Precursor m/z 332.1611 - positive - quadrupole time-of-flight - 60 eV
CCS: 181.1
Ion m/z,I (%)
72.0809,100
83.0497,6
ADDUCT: [M+H]+
NEUTRAL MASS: 331.1532
FORMULA: C17H21N3O4
FRAGMENTS: 83.0497 C5H7O+, 72.0809 C4H10N+
SMILES: CCN(Cc1nc(-c2ccc3c(c2)OCO3)no1)CC1CCOC1
